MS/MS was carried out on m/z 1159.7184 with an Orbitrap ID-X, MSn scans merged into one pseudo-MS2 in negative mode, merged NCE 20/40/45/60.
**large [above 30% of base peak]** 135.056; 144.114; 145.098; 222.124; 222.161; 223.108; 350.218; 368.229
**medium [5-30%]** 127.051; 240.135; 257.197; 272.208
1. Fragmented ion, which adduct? [M-H]-
2. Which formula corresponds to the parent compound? C55H96N14O13
3. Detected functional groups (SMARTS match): carboxylic acid; amide; primary amine; benzene ring
4. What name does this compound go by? Gap19
5. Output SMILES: CCC(C)C(NC(=O)C(CCC(=O)O)NC(=O)C(NC(=O)C(CCC(N)=O)NC(=O)C(N)CCCCN)C(C)CC)C(=O)NC(CCCCN)C(=O)NC(CCCCN)C(=O)NC(Cc1ccccc1)C(=O)NC(CCCCN)C(=O)O
